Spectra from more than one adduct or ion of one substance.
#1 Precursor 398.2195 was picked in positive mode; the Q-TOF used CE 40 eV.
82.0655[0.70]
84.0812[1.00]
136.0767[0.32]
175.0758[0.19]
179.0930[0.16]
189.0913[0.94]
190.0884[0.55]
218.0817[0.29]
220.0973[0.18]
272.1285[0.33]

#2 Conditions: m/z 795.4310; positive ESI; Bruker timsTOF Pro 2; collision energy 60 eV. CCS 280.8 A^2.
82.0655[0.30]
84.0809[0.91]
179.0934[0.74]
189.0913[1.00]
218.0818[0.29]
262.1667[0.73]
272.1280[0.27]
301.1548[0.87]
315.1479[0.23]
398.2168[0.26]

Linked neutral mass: 397.2122 from 398.2195 as [M+H]+, 397.2119 from 795.4310 as [2M+H]+
{"formula": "C21H27N5O3", "fragments": "from the [M+H]+ precursor, 190.0884 C11H12NO2+; 189.0913 C12H13O2+; 136.0767 C8H10NO+; 84.0812 C5H10N+; 82.0655 C5H8N+", "smiles": "Cc1c(C(=O)N2CCCC2c2ccc3c(c2)OCCO3)nnn1C1CCNCC1"}
